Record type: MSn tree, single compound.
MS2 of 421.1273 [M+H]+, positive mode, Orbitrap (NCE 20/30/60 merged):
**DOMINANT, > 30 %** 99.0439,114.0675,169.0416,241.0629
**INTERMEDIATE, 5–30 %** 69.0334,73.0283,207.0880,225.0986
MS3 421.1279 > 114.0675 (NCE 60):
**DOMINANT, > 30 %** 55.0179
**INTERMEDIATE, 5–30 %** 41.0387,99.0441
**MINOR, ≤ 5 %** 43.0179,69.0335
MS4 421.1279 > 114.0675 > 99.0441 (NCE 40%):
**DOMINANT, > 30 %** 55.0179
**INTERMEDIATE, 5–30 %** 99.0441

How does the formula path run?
C19H22ClN4O5+ -(C13H12ClN4O3)-> C6H10O2+ -(CH3)-> C5H7O2+
Formula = C19H21ClN4O5
Smiles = Cn1c(=O)c2c(ncn2CCOC(=O)C(C)(C)Oc2ccc(Cl)cc2)n(C)c1=O
Name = Etofylline clofibrate
